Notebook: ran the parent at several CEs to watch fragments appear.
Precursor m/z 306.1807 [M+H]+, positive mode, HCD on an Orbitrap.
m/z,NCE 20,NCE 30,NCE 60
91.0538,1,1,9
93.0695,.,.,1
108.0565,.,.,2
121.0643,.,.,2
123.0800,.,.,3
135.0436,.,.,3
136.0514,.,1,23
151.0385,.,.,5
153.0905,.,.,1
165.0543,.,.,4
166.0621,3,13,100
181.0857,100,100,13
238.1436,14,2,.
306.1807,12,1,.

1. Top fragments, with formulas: 238.1436 C13H20NO3+; 181.0857 C10H13O3+
2. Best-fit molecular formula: C16H23N3O3
3. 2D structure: COc1ccc(CNCCCn2ccnc2)c(OC)c1OC
